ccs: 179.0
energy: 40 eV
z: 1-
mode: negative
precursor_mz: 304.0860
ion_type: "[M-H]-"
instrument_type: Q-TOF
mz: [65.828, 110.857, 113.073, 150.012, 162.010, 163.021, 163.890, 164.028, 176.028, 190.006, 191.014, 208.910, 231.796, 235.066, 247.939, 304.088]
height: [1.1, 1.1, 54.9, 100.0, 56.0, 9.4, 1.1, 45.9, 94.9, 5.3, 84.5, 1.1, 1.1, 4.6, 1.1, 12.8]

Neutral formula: C15H16ClN3O2. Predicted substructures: amide; lactam; benzene ring; indole; aryl chloride. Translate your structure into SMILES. CCN1CN(C(=O)Cc2c[nH]c3ccc(Cl)cc23)CC1=O.
